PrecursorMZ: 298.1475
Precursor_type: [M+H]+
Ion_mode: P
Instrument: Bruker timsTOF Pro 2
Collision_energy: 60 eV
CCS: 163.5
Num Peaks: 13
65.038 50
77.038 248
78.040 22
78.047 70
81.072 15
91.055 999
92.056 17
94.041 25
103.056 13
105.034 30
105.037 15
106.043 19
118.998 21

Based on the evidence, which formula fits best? C15H23NO3S. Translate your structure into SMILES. COc1ccc(C)cc1S(=O)(=O)N(C)C1CCCCC1.
